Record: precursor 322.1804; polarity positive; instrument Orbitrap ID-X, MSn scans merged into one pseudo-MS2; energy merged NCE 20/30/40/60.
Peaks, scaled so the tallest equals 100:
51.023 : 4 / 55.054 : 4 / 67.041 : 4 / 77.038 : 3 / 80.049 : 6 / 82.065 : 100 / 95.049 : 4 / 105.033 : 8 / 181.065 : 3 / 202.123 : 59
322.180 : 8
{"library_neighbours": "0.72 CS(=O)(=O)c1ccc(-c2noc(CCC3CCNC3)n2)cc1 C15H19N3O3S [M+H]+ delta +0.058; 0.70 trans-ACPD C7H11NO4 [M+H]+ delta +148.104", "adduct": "[M+H]+", "formula": "C21H23NO2", "fragments": "202.123 C13H16NO+, 105.033 C7H5O+, 82.065 C5H8N+, 80.049 C5H6N+, 67.041 C4H5N+", "class": "Organooxygen compounds", "np_class": "Alkaloids > Lysine alkaloids", "groups": "ketone, secondary amine, benzene ring, piperidine", "name": "2-(6-phenacylpiperidin-2-yl)-1-phenylethanone", "smiles": "N1C(CC(=O)c2ccccc2)CCCC1CC(=O)c1ccccc1"}
